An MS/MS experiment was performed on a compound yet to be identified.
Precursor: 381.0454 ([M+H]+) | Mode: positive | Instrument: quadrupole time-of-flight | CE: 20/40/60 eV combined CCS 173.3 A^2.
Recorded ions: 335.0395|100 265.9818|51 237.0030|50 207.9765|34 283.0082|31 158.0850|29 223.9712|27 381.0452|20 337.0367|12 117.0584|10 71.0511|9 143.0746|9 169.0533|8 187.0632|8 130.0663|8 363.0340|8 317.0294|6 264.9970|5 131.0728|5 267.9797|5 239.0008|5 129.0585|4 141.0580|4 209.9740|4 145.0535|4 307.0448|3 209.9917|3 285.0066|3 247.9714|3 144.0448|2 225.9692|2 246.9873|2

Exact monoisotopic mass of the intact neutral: 380.0372. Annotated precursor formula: C16H18BrN2O4+. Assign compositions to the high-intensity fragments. 335.0395 C15H16BrN2O2+, 283.0082 C11H12BrN2O2+, 265.9818 C11H9BrNO2+, 237.0030 C10H10BrN2+, 207.9765 C9H7BrN+. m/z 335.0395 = C15H16BrN2O2+. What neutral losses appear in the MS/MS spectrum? CH2O2 (formic acid (or H2O + CO)) to 335.0395. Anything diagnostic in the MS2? 130.0663 = indolylmethyl (quinolinium). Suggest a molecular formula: C16H17BrN2O4. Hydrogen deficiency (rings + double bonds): 9. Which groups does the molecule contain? carboxylic acid, amide, benzene ring, indole, aryl bromide. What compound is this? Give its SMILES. O=C(O)C(Cc1c[nH]c2ccc(Br)cc12)NC(=O)C1CCCO1.
